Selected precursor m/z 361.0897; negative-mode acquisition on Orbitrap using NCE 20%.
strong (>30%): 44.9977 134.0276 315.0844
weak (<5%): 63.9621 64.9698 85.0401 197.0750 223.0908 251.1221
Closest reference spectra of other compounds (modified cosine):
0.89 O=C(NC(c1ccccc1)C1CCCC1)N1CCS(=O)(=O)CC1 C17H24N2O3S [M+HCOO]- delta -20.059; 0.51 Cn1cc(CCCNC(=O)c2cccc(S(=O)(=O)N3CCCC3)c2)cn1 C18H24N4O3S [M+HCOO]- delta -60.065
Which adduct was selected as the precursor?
[M+HCOO]-
Give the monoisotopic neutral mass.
316.0915
Proposed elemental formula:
C13H20N2O3S2
Top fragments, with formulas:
315.0844 C13H19N2O3S2-; 134.0276 C4H8NO2S-; 63.9621 O2S-
Compound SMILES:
Cc1ccc(CC(C)NC(=O)N2CCS(=O)(=O)CC2)s1
